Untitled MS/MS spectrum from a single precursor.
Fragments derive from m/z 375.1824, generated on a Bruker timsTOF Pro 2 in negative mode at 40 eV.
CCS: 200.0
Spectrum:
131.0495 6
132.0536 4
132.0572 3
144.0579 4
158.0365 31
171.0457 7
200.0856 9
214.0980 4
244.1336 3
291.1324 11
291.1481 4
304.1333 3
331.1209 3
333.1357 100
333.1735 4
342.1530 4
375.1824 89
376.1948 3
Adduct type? [M-H]-. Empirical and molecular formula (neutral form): C22H24N4O2. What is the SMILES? CCCn1c(NC(=O)c2cccc(CN3CCCC3=O)c2)nc2ccccc21.
